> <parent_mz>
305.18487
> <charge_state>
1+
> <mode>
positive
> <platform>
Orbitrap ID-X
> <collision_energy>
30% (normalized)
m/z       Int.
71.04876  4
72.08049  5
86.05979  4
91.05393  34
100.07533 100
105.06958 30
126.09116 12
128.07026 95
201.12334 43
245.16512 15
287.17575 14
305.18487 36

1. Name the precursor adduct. [M+H]+
2. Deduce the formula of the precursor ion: C17H25N2O3+
3. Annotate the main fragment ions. 128.07026 C6H10NO2+; 100.07533 C5H10NO+; 91.05393 C7H7+
4. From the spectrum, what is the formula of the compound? C17H24N2O3
5. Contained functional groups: amide; lactam; benzene ring; morpholine
6. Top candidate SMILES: CC(C)c1ccc(NC(=O)CC2OCCN(CC)C2=O)cc1
